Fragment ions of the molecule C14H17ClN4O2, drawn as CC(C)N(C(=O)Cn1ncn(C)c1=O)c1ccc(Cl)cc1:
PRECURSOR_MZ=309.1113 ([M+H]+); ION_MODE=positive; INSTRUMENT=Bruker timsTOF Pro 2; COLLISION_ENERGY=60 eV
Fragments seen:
77.039   26 [C6H5+] / 93.058   77 / 100.051   94 [C3H6N3O+] / 112.051   999 [C4H6N3O+] / 128.027   41 [C6H7ClN+] /
140.027   110 [C7H7ClN+]
